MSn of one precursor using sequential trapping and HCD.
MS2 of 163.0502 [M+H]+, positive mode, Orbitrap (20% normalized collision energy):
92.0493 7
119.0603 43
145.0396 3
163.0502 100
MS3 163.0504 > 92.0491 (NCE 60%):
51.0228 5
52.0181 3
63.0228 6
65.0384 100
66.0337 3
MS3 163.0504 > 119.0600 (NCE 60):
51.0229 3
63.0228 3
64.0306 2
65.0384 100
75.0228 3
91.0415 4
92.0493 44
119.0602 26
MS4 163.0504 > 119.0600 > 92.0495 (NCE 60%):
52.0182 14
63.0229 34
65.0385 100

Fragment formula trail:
C8H7N2O2+ -(CO2)-> C7H7N2+ -(CHN)-> C6H6N+
What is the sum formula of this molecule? C8H6N2O2
Best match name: 1H-indazole-5-carboxylic Acid
Enter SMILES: O=C(O)c1ccc2[nH]ncc2c1
